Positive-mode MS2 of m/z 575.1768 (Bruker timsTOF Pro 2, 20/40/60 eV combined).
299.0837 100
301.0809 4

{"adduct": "[2M+Na]+", "formula": "C14H16N2O2S"}
